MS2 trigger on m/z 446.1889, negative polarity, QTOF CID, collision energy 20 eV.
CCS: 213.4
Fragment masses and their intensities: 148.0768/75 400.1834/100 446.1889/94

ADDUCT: [M+HCOO]-
CANDIDATE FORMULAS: C12H23F4N9O2 (-1.0 ppm), C22H25F2N3O2 (-2.0 ppm), C25H27N3S (-4.7 ppm), C20H27N5O2S (+5.4 ppm), C15H36N3O3PS2 (-7.2 ppm); 82 CHNOPSFCl formulas within 10 ppm
FORMULA: C22H25F2N3O2
FRAGMENTS: 400.1834 C22H24F2N3O2-, 148.0768 C9H10NO-
NEUTRAL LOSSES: CH2O2 (formic acid from the adduct) to 400.1834
SMILES: O=C(NC1CCN(Cc2ccc(F)c(F)c2)CC1)NC1CCOc2ccccc21
NAME: 3-{1-[(3,4-difluorophenyl)methyl]piperidin-4-yl}-1-(3,4-dihydro-2H-1-benzopyran-4-yl)urea
